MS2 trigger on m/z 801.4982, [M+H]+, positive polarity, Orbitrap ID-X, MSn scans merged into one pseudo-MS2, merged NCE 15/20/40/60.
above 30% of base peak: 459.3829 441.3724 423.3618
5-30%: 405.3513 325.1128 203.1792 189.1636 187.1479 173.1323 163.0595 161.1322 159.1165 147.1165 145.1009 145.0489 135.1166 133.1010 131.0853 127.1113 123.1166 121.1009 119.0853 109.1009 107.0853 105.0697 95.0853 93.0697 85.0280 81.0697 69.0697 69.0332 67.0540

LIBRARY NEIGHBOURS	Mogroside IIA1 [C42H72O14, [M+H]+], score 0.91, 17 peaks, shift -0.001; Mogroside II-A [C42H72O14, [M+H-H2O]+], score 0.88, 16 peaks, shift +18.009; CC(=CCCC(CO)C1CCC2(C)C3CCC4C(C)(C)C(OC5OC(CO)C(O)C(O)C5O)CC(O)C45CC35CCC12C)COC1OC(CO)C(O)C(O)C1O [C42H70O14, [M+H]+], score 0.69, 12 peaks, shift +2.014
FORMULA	C42H72O14
FRAGMENTS	459.3829 C30H51O3+; 441.3724 C30H49O2+; 423.3618 C30H47O+; 145.0489 C6H9O4+; 121.1009 C9H13+; 119.0853 C9H11+; 95.0853 C7H11+; 85.0280 C4H5O2+
CLASS	Steroids and steroid derivatives / Steroidal glycosides
GROUPS	alcohol; glycoside; steroid-type tetracycle
SMILES	CC(CCC(O)C(C)(C)O)C1CCC2(C)C3CC=C4C(CCC(OC5OC(COC6OC(CO)C(O)C(O)C6O)C(O)C(O)C5O)C4(C)C)C3(C)C(O)CC12C
NAME	Mogroside II-A2
